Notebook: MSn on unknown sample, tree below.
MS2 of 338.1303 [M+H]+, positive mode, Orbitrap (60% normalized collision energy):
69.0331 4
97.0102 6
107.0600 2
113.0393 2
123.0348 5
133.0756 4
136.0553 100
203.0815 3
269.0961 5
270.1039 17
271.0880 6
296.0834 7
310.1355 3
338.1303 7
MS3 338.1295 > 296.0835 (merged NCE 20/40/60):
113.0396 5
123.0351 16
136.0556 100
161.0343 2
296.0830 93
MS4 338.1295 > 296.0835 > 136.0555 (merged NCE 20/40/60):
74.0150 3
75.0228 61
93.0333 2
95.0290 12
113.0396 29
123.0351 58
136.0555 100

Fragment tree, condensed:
C19H17FN3O2+ -(C3H6)-> C16H11FN3O2+
Question: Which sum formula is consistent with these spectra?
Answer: C19H16FN3O2
Question: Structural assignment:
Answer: Cc1nc2ccc(NC(=O)C3CC3)cc2c(=O)n1-c1ccc(F)cc1
